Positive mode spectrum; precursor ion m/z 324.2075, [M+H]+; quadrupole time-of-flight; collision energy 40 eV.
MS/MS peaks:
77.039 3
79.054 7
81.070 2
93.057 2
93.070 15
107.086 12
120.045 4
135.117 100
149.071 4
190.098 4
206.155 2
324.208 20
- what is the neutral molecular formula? C20H25N3O
- Name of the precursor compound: N-(adamantan-1-yl)-N-(2-cyanoethyl)-2-(pyridin-3-yl)acetamide
- Any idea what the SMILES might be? C12(N(CCC#N)C(=O)Cc3cccnc3)CC3CC(CC(C3)C1)C2
